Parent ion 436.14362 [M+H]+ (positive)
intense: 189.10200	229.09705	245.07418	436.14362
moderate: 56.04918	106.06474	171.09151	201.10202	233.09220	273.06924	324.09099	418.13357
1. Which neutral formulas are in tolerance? C22H21N5O3S (-0.4 ppm), C11H26FN7O6S2 (-1.5 ppm), C12H27FN5O7PS (+2.4 ppm), C17H21F4N5O2S (+2.6 ppm), C17H30ClF3NO2PS (-2.8 ppm); 98 CHNOPSFCl formulas within 5 ppm
2. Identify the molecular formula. C22H21N5O3S
3. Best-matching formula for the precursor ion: C22H22N5O3S+
4. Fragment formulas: 245.07418 C13H13N2OS+; 229.09705 C13H13N2O2+; 189.10200 C11H13N2O+
5. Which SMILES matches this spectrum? Cc1c(C(=O)CSc2n[nH]c(COc3ccccc3)n2)c(=O)n(-c2ccccc2)n1C
6. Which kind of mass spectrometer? Orbitrap ID-X
7. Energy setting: stepped or merged NCE 20/30/60
